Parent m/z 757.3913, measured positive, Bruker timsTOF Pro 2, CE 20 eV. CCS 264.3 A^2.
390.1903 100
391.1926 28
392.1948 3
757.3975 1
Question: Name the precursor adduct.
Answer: [2M+Na]+
Question: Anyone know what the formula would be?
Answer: C20H25N5O2
Question: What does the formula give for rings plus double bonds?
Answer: 11
